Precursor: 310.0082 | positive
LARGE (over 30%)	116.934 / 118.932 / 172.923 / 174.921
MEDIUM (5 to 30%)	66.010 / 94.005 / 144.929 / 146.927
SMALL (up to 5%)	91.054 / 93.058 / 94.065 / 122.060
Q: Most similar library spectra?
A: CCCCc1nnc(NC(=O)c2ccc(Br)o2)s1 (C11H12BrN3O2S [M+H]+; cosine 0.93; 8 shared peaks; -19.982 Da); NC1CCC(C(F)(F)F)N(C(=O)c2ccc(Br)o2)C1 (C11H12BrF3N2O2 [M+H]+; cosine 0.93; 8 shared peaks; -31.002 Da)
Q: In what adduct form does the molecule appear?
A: [M+H]+
Q: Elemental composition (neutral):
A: C13H12BrNO3
Q: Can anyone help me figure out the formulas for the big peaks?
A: 172.923 C5H2BrO2+, 116.934 C3H2Br+, 66.010 C4H2O+
Q: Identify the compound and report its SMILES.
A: COc1ccc(C)cc1NC(=O)c1ccc(Br)o1
Q: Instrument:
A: Bruker timsTOF Pro 2
Q: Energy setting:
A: 60 eV
Q: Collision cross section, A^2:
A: 159.4
